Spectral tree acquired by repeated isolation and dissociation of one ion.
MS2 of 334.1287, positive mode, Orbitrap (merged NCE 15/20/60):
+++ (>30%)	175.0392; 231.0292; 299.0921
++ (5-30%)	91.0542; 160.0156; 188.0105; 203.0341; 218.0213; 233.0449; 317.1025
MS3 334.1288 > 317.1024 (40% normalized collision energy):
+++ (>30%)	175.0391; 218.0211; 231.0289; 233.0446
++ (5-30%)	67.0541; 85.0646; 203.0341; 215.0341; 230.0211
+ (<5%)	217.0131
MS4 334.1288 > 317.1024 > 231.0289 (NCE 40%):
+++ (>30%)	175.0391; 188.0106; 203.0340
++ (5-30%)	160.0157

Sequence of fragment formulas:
C17H20NO6+ -(H3N)-> C17H17O6+ -(C5H10O)-> C12H7O5+
Precursor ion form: [M+NH4]+. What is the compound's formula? C17H16O6. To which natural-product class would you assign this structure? Shikimates and Phenylpropanoids; Coumarins; Furocoumarins. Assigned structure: C=C(C)C(O)COc1c2ccoc2c(OC)c2oc(=O)ccc12. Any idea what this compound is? Apaensin. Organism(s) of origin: Angelica dahurica.
